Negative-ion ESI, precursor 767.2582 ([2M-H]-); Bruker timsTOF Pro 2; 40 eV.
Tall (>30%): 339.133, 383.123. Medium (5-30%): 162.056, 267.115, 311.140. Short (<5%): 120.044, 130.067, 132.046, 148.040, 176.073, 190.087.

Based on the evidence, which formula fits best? C20H20N2O6. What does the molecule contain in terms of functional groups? carboxylic acid, amide, lactam, methoxy, benzene ring. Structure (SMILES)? c1(OC)ccc(CNC(=O)CN2C(=O)C(C)Oc3ccccc32)cc1C(=O)O.
